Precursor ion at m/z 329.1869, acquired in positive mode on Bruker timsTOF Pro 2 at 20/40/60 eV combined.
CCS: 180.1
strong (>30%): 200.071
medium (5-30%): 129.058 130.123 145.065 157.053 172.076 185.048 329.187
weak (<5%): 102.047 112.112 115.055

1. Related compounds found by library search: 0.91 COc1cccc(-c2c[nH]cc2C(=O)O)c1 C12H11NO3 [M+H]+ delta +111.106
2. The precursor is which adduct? [M+H]+
3. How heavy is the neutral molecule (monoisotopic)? 328.1787
4. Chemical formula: C19H24N2O3
5. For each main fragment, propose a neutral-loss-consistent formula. 200.071 C12H10NO2+, 185.048 C11H7NO2+, 172.076 C11H10NO+, 157.053 C10H7NO+, 130.123 C7H16NO+, 129.058 C9H7N+
6. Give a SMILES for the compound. COc1cccc(-c2c[nH]cc2C(=O)N2CC(C)OC(C)(C)C2)c1
7. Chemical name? 4-[4-(3-methoxyphenyl)-1H-pyrrole-3-carbonyl]-2,2,6-trimethylmorpholine
